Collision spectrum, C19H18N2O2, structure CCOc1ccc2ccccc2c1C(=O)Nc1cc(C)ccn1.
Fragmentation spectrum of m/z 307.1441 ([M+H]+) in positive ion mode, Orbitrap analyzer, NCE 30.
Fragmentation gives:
[135.055:0.04 C7H7N2O+|171.044:0.17 C11H7O2+|181.065:0.10 C13H9O+|199.075:1.00 C13H11O2+|307.144:0.03 C19H19N2O2+]
